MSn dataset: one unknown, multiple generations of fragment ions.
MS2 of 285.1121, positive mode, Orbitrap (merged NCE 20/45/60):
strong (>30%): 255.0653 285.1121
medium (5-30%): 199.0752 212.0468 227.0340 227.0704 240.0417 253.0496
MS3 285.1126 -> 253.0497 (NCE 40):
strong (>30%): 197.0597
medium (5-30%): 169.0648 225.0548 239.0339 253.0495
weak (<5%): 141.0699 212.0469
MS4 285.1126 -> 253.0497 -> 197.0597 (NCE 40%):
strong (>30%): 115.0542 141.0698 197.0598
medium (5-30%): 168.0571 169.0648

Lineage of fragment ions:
C17H17O4+ -(C2H8)-> C15H9O4+ -(C2O2)-> C13H9O2+
{"adduct": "[M+H]+", "formula": "C17H16O4", "smiles": "C=CC(C)(C)c1c2occc2c(OC)c2ccc(=O)oc12", "name": "Furopinnarin", "main_family": "Rutaceae"}
